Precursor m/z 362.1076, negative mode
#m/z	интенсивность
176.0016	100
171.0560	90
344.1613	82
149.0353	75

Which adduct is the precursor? [M+Cl]-
Predicted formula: C18H18FN3O2
Identify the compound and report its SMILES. O=C(Nc1cccc(F)c1)NC1CCCN(c2ccccc2)C1=O
Instrument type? Orbitrap ID-X
Energy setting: NCE 20
